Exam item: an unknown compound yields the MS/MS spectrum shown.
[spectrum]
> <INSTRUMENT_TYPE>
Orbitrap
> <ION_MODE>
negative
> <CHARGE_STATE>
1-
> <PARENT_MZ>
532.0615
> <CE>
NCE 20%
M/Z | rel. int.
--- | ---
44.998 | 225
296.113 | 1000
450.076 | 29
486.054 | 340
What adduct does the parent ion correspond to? [M+HCOO]-. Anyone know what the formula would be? C22H19Cl2N5O2S. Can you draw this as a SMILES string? COc1ccc(C(=O)NCCc2nnc3ccc(SCc4ccc(Cl)cc4Cl)nn23)cc1.
